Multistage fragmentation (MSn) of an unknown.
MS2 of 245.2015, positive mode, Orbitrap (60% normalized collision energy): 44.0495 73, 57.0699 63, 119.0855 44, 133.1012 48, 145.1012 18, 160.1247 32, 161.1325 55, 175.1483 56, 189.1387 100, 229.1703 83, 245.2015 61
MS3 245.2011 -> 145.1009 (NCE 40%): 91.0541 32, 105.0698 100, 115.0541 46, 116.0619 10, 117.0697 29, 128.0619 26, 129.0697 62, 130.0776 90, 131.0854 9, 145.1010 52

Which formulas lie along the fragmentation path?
C16H25N2+ -(C5H12N2)-> C11H13+
Which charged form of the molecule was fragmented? [M+H]+. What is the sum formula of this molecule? C16H24N2. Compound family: Benzene and substituted derivatives / Phenylpropanes. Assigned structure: c1(C)cc(C(C)(C)C)cc(C)c1CC1=NCCN1. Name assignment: xylometazoline.
